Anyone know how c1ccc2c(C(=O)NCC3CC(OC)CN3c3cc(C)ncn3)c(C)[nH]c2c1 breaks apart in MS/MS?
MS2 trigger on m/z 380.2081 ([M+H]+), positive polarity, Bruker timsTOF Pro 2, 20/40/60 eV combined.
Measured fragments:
m/z (Th) | RelativeIntensity [%] | assignment
--- | --- | ---
130.0658 | 14 | C9H8N+
134.0718 | 6 | C7H8N3+
158.0609 | 100 | C10H8NO+
174.1034 | 12 | C10H12N3+
206.1295 | 24 | C11H16N3O+
223.1562 | 57 | C11H19N4O+
249.1352 | 6 | C12H17N4O2+
380.2091 | 68 | C21H26N5O2+
